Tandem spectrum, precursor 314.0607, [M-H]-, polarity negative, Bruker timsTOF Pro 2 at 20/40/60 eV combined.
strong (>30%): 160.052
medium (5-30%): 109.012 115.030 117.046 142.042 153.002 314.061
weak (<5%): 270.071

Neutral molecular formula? C15H13N3O3S
Please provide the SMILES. O=C(O)CC(NC(=O)c1cccc2cn[nH]c12)c1cccs1
